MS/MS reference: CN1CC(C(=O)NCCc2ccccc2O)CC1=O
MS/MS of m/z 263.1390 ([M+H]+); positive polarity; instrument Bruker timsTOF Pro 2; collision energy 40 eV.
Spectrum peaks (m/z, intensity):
short [0-5%]: 100.040 | medium [5-30%]: 93.070 77.039 91.055 98.060 | tall [30-100%]: 121.065 103.055
